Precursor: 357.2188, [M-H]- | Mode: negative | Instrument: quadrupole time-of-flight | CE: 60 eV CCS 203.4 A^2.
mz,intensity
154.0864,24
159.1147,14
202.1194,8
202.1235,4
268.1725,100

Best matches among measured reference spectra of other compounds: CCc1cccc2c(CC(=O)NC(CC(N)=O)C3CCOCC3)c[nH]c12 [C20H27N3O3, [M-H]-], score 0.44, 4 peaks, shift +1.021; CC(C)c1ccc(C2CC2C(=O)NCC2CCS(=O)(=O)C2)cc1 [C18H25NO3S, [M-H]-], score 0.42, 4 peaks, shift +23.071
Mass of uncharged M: 358.2256
Empirical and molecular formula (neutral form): C21H30N2O3
Top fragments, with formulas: 268.1725 C18H22NO-; 202.1235 C13H16NO-; 159.1147 C7H15N2O2-; 154.0864 C8H12NO2-
Predicted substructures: amide, benzene ring
Suggested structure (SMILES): c1(C2CCCCC2)ccc(C(=O)NC(CC(N)=O)C2CCOCC2)cc1
